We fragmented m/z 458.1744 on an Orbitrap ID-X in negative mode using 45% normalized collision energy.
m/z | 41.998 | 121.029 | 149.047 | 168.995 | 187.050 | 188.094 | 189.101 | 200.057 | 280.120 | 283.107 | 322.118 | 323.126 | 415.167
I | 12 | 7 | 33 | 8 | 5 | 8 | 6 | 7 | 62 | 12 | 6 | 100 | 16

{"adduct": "[M-H]-", "neutral_losses": "CHNO (isocyanic acid) to 415.167", "diagnostic_ions": "41.998 = cyanate", "formula": "C23H29N3O5S", "smiles": "S(=O)(=O)(Nc1ccc(C(=O)N2CCCC2)cc1)c1ccc(OCCC(C)C)c(C(N)=O)c1"}
